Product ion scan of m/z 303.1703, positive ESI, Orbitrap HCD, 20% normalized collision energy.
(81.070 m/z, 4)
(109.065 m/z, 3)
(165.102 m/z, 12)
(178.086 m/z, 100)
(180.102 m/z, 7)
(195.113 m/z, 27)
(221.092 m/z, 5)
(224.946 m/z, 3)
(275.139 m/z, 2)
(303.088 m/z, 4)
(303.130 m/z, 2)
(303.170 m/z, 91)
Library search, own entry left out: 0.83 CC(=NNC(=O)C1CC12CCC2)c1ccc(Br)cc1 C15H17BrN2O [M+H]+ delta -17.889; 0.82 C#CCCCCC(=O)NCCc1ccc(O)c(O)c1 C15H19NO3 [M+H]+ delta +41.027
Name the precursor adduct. [M+H]+
Formula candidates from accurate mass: C17H22N2O3 (-0.1 ppm), C14H26ClF3O (+2.0 ppm), C11H23N6O2P (+3.4 ppm); 12 CHNOPSFCl formulas within 5 ppm
Chemical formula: C17H22N2O3
Which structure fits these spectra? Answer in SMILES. COc1ccc(C(C)=NNC(=O)C2CC23CCC3)c(OC)c1
